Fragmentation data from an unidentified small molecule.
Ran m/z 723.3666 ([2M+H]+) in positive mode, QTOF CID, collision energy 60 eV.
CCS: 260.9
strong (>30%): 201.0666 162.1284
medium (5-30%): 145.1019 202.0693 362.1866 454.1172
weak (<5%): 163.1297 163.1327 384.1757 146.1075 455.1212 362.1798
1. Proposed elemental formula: C22H23N3O2
2. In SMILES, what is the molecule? Cc1ccc(C2CCCN2C(=O)CCc2nc3ccccc3c(=O)[nH]2)cc1
